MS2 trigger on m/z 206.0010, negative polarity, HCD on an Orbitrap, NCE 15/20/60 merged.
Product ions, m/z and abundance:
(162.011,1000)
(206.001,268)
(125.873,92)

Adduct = [M-H]-
Neutral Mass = 207.0087
Candidate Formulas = C5H7Cl2N5 (+2.1 ppm), C10H6ClNO2 (-2.1 ppm), C5H3F2N3O4 (-4.3 ppm); 6 CHNOPSFCl formulas within 5 ppm
Formula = C10H6ClNO2
Fragments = 162.011 C9H5ClN-
Neutral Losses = CO2 (carbon dioxide) to 162.011
Name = 5-Chloroquinoline-6-carboxylic acid
Smiles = O=C(O)c1ccc2ncccc2c1Cl
